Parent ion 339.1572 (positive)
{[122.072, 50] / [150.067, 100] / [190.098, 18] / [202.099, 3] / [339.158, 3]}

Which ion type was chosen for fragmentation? [M+H]+. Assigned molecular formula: C17H18N6O2. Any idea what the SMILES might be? COc1ccccc1-c1cc(NC(=O)CN(C)c2cnccn2)[nH]n1. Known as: N-[3-(2-methoxyphenyl)-1H-pyrazol-5-yl]-2-[methyl(pyrazin-2-yl)amino]acetamide. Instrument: Bruker timsTOF Pro 2. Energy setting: 20 eV. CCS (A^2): 184.4.
